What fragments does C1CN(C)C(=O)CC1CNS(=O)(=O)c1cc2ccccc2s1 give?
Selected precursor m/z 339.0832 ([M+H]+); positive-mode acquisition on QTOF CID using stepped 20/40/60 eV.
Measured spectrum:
strong [> 30 %]: [89.039	133.011 [C8H5S+]	339.084 [C15H19N2O3S2+]]
medium [5–30 %]: [121.011	125.108 [C7H13N2+]	126.092 [C7H12NO+]	149.006	152.983 [C7H5S2+]	180.978 [C8H5OS2+]	196.973 [C8H5O2S2+]	205.065]
weak [≤ 5 %]: [82.066 [C5H8N+]	96.081 [C6H10N+]	110.061 [C6H8NO+]	112.076 [C6H10NO+]	141.103 [C7H13N2O+]]
Ion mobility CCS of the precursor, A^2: 175.4
